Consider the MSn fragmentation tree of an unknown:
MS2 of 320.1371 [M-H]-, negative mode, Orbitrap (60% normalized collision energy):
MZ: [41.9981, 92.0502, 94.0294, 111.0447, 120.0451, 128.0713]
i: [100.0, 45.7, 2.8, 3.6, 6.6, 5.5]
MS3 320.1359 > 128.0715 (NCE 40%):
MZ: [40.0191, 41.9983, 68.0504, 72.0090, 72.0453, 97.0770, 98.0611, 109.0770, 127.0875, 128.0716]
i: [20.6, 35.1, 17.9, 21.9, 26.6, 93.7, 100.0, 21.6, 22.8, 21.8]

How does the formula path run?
C14H18N5O4- -(C8H8N4O2)-> C6H10NO2-
Question: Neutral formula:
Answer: C14H19N5O4
Question: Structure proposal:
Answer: [N-]=[N+]=Nc1ccccc1COC(=O)NCCCCC(N)C(=O)O
